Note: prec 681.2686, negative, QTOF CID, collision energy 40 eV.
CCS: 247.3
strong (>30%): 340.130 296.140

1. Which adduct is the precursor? [2M-H]-
2. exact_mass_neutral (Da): 341.1376
3. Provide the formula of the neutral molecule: C18H19N3O4
4. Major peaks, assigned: 340.130 C18H18N3O4-, 296.140 C17H18N3O2-
5. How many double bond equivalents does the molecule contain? 11
6. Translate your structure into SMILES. O=C(O)C1CCCN(C(=O)c2ccc(-c3nc(C4CC4)no3)cc2)C1
